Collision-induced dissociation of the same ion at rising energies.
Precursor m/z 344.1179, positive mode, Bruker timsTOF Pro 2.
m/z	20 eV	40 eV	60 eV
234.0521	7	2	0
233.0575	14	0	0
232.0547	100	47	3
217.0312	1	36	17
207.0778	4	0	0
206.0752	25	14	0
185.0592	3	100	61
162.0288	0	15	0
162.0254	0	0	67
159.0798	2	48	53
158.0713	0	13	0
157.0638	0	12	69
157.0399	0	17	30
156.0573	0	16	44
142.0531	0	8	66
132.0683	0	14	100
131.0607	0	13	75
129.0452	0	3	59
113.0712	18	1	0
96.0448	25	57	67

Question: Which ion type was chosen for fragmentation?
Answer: [M+H]+
Question: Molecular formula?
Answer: C16H17N5O2S
Question: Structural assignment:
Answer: CSc1cnn(-c2ccccc2)c1NC(=O)NCc1ncoc1C
